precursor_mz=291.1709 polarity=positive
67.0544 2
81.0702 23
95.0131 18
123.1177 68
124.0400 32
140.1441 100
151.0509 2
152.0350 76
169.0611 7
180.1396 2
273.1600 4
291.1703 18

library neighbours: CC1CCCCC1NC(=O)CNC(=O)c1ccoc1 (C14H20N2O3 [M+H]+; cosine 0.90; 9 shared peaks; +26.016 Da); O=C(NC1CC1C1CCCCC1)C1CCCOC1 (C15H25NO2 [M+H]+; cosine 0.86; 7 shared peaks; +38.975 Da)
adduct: [M+H]+
neutral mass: 290.1630
candidate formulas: C16H22N2O3 (+2.0 ppm), C14H27O4P (-3.7 ppm), C11H23ClN6O (+5.0 ppm), C9H19FN8O2 (+7.3 ppm); 14 CHNOPSFCl formulas within 10 ppm
formula: C16H22N2O3
smiles: C1C2CCC(C2)C1C(C)NC(=O)CNC(=O)c1ccoc1
name: N-(1-{bicyclo[2.2.1]heptan-2-yl}ethyl)-2-[(furan-3-yl)formamido]acetamide
instrument: Bruker timsTOF Pro 2
collision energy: 20 eV
ccs: 173.9
